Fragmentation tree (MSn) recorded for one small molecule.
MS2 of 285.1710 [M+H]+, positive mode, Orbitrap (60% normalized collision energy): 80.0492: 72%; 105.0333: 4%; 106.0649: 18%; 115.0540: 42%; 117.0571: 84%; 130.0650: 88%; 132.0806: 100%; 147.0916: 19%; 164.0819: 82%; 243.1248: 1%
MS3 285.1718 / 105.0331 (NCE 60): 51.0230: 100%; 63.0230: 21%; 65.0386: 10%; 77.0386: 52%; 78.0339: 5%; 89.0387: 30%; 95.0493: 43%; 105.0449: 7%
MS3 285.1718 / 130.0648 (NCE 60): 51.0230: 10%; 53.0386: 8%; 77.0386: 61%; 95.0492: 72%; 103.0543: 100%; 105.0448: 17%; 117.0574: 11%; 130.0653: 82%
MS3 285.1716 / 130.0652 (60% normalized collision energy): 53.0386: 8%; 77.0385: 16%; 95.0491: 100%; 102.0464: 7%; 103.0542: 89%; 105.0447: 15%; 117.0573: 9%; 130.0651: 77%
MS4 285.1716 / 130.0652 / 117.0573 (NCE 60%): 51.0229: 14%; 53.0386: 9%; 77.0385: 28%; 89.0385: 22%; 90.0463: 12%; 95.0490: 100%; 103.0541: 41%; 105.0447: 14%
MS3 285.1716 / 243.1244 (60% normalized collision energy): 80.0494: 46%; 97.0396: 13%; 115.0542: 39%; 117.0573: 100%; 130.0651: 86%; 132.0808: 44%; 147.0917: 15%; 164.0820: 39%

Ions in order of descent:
C16H21N4O+, minus C7H13N3O gives C9H8N+, minus CH gives C8H7N+
C16H21N4O+, minus C3H6 gives C13H15N4O+
Which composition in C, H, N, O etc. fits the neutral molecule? C16H20N4O
Resolved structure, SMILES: CC(C)Oc1nccnc1N1CCCC1c1cccnc1
